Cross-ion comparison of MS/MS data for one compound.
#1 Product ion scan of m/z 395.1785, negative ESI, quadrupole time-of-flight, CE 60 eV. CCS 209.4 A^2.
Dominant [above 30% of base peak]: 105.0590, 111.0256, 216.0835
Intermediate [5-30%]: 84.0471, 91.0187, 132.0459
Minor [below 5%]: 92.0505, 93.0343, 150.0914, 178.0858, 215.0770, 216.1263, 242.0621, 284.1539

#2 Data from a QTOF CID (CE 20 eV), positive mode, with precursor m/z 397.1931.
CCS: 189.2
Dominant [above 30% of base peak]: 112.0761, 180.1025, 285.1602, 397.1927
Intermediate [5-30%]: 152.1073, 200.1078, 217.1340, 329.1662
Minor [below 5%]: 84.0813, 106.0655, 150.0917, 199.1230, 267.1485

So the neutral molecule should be 396.1858 from 395.1785 as [M-H]-; 396.1858 from 397.1931 as [M+H]+.
FORMULA	C23H25FN2O3
FRAGMENTS	from the [M+H]+ precursor, 329.1662 C19H22FN2O2+, 285.1602 C17H21N2O2+, 217.1340 C13H17N2O+, 152.1073 C9H14NO+, 112.0761 C6H10NO+
NAME	1-cyclopropanecarbonyl-N-{3-[(3-fluorophenoxy)methyl]phenyl}piperidine-4-carboxamide
SMILES	O=C(Nc1cccc(COc2cccc(F)c2)c1)C1CCN(C(=O)C2CC2)CC1
